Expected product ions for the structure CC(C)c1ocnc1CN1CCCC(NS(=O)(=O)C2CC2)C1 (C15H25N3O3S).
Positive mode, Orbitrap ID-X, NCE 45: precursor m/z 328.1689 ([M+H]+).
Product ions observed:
mz,intensity,formula
43.0176,42,
54.0335,31,C3H4N+
69.0695,44,C5H9+
79.0538,55,C6H7+
82.0283,152,C4H4NO+
84.0804,211,C5H10N+
96.0440,63,C5H6NO+
96.0804,84,C6H10N+
97.0644,72,
100.0389,42,
124.0753,999,C7H10NO+
205.1005,71,C8H17N2O2S+
207.1492,40,C12H19N2O+
